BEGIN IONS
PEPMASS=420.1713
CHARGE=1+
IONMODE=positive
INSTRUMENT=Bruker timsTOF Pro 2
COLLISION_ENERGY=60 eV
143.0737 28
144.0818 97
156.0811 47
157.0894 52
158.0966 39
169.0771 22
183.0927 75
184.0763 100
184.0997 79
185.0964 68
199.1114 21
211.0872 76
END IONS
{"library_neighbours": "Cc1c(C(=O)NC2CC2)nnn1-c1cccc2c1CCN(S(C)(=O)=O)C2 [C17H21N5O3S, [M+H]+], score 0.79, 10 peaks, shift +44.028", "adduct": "[M+H]+", "candidate_formulas": "C19H25N5O4S (+3.1 ppm), C15H31ClFN3O5S (-4.0 ppm), C20H26FN5S2 (+6.3 ppm), C17H24F3N5O2S (+8.9 ppm); 145 CHNOPSFCl formulas within 10 ppm", "formula": "C19H25N5O4S", "fragments": "211.0872 C13H11N2O+; 183.0927 C12H11N2+; 169.0771 C11H9N2+", "smiles": "Cc1c(C(=O)NCC2CCCO2)nnn1-c1cccc2c1CCN(S(C)(=O)=O)C2"}
